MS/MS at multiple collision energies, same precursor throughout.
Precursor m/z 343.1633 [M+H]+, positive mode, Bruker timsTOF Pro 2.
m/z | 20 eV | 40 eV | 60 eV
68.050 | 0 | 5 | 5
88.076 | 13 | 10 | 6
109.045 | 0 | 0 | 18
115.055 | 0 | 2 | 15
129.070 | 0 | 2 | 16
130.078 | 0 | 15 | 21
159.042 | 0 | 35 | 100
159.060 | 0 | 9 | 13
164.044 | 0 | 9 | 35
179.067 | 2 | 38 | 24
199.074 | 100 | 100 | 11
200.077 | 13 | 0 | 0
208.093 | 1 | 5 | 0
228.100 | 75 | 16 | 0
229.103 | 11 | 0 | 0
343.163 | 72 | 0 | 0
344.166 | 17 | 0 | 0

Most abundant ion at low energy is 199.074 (C11H10F3+); at high energy it is 159.042 (C8H6F3+).
fragments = 228.100 C12H13F3N+; 199.074 C11H10F3+; 179.067 C11H9F2+; 164.044 C10H6F2+; 159.060 C11H8F+; 159.042 C8H6F3+; 130.078 C10H10+; 129.070 C10H9+
formula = C17H21F3N2O2
smiles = C1CN(C(=O)CNC(c2cccc(C(F)(F)F)c2)C2CC2)CCO1
